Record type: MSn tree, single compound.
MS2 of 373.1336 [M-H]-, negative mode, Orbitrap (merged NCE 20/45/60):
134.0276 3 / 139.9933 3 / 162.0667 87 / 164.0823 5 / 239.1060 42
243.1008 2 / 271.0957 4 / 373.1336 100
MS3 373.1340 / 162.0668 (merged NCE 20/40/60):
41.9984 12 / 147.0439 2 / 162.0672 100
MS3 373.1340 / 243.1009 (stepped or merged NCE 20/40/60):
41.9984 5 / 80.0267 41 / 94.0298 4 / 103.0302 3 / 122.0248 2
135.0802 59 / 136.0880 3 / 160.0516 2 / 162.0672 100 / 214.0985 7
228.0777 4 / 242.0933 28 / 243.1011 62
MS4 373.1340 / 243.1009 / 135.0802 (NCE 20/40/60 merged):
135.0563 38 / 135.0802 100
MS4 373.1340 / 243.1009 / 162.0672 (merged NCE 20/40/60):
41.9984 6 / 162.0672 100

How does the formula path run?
C18H21N4O3S-, minus C10H13NO2S gives C8H8N3O-
Chemical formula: C18H22N4O3S. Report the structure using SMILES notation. O=C(Nc1n[nH]c(C2CC2)c1C)c1ccc(S(=O)(=O)N2CCCC2)cc1.
